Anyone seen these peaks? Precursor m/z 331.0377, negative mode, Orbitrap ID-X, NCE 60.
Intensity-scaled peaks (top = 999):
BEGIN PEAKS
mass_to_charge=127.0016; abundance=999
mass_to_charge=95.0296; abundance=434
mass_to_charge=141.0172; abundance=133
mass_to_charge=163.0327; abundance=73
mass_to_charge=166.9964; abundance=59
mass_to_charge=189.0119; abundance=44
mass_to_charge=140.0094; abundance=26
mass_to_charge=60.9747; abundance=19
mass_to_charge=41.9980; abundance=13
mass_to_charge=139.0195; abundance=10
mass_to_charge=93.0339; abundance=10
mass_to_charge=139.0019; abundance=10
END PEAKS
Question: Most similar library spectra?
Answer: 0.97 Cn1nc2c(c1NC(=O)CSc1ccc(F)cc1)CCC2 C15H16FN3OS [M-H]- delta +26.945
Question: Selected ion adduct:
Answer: [M-H]-
Question: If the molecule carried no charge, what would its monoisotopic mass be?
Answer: 332.0453
Question: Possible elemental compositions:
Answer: C16H13FN2OS2 (-1.1 ppm), C12H22Cl2O2S2 (+3.5 ppm), C11H13F4O5P (+3.9 ppm); 57 CHNOPSFCl formulas within 5 ppm
Question: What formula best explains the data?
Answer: C16H13FN2OS2
Question: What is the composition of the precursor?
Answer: C16H12FN2OS2-
Question: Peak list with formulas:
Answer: 189.0119 C9H5N2OS-; 95.0296 C6H4F-
Question: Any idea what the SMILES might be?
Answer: Cc1nc2cc(NC(=O)CSc3ccc(F)cc3)ccc2s1
